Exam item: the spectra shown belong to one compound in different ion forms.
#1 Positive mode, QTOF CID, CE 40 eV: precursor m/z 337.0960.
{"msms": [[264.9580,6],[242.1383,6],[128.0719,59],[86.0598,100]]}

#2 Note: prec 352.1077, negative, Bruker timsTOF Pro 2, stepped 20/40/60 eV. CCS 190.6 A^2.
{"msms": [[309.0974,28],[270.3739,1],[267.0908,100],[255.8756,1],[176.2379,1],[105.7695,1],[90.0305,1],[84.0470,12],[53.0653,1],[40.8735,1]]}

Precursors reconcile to 353.1153 from 337.0960 as [M+H-NH3]+, 353.1150 from 352.1077 as [M-H]-.
{"formula": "C16H20ClN3O4", "fragments": "from the [M+H-NH3]+ precursor, 128.0719 C6H10NO2+; 86.0598 C4H8NO+", "name": "2-{[(2R,4S)-1-acetyl-4-hydroxypyrrolidin-2-yl]formamido}-2-(3-chlorophenyl)propanamide", "smiles": "C1(C(=O)NC(C)(C(N)=O)c2cccc(Cl)c2)CC(O)CN1C(C)=O"}
